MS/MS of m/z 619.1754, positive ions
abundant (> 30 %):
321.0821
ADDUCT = [2M+Na]+
NEUTRAL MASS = 298.0929
FORMULA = C14H13F3N2O2
FRAGMENTS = 321.0821 C14H13F3N2NaO2+
INSTRUMENT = Bruker timsTOF Pro 2
COLLISION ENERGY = 20/40/60 eV combined
CCS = 221.9
